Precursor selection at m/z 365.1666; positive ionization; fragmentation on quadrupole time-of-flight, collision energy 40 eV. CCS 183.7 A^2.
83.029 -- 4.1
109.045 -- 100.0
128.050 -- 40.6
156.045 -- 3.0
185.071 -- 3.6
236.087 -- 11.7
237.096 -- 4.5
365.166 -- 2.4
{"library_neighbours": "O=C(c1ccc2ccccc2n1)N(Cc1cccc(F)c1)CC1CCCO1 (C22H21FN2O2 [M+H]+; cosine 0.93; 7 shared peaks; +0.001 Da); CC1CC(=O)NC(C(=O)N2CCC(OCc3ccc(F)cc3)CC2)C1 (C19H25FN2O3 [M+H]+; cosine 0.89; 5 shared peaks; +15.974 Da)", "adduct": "[M+H]+", "neutral_mass": "364.1587", "candidate_formulas": "C9H20F4N8O3 (-0.3 ppm), C11H26F2N4O5S (+0.3 ppm), C22H21FN2O2 (+1.7 ppm), C22H24N2OS (-4.4 ppm), C15H26FN2O5P (+8.2 ppm); 77 CHNOPSFCl formulas within 10 ppm", "formula": "C22H21FN2O2", "precursor_ion": "C22H22FN2O2+", "fragments": "185.071 C11H9N2O+, 128.050 C9H6N+, 109.045 C7H6F+", "smiles": "O=C(c1nccc2ccccc12)N(Cc1cccc(F)c1)CC1CCCO1"}
